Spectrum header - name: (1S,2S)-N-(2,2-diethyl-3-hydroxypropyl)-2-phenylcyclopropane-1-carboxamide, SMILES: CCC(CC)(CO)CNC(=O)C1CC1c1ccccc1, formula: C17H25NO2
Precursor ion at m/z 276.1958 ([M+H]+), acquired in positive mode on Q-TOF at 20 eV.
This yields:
mz:97.1018 int:4 [C7H13+]; mz:114.1281 int:37 [C7H16N+]; mz:117.0703 int:11 [C9H9+]; mz:127.0546 int:12 [C10H7+]; mz:132.1386 int:42 [C7H18NO+]; mz:145.0651 int:100 [C10H9O+]; mz:162.0919 int:5 [C10H12NO+]; mz:258.1857 int:18 [C17H24NO+]; mz:276.1962 int:32 [C17H26NO2+]
